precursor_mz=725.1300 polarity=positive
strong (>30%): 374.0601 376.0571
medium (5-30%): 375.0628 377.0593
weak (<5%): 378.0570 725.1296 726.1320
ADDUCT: [2M+Na]+
NEUTRAL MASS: 351.0696
FORMULA: C17H18ClNO3S
INSTRUMENT: Bruker timsTOF Pro 2
COLLISION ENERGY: 20 eV
CCS: 247.5
